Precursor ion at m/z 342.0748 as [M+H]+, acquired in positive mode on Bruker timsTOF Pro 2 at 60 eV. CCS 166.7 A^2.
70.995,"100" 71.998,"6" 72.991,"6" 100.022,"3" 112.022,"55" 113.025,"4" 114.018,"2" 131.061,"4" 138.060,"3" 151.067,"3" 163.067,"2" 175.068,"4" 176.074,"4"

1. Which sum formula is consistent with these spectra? C14H16FN3O2S2
2. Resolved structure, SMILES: Cc1nc(CNc2ccc(F)c(N3CCCS3(=O)=O)c2)cs1
